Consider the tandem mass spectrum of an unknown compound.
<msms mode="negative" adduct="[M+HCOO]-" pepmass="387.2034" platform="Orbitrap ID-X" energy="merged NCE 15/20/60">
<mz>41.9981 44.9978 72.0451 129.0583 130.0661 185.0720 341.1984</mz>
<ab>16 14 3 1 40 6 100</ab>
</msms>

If [M+HCOO]- is correct, the neutral compound is 387.2034 - 44.9982 = 342.2052 Da.
We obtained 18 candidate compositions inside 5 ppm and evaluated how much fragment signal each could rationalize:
C19H26N4O2 -1.1 ppm, 100%
C14H27ClN8 +1.4 ppm, 96%
C12H26N10S -3.1 ppm, 96%
C12H23FN10O +3.4 ppm, 96%
C16H27FN4O3 -4.4 ppm, 96%
Top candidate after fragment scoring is C19H26N4O2 at -1.1 ppm with RDBE 9.
The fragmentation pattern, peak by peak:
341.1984 C19H25N4O2-, loss of formic acid from the adduct (CH2O2)
185.0720 C11H9N2O-, loss of C9H18N2O3
130.0661 C9H8N-, loss of C11H19N3O4
41.9981 CNO-, loss of C19H27N3O3; cyanate
Substructure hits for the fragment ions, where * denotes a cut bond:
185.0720 *C(=O)NCCc1cccc2[nH]ccc12
130.0661 *Cc1cccc2[nH]ccc12
Structure: CC(=O)N(C)C1CCN(C(=O)NCCc2cccc3[nH]ccc23)CC1 (C19H26N4O2).
